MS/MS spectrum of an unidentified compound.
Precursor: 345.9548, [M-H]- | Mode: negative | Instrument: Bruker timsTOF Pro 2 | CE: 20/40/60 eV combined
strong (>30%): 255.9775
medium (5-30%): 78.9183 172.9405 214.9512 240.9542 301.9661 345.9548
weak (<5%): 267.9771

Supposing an [M-H]- ion, M works out to 345.9548 + 1.0073 = 346.9621 Da.
Allowing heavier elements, C12H11BrFNO3S fits at -1.8 ppm (RDBE 7).
The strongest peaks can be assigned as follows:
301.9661 C11H10BrFNOS-, loss of carbon dioxide (CO2)
255.9775 C10H8BrFNO-, loss of C2H2O2S
172.9405 C6H3BrF-, loss of C6H7NO3S
78.9183 Br-, loss of C12H10FNO3S; bromide
Substructures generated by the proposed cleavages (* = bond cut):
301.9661 *C1(NC(=O)c2ccc(Br)c(F)c2)CCSC1
172.9405 *c1ccc(Br)c(F)c1
These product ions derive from O=C(NC1(C(=O)O)CCSC1)c1ccc(Br)c(F)c1, molecular formula C12H11BrFNO3S.
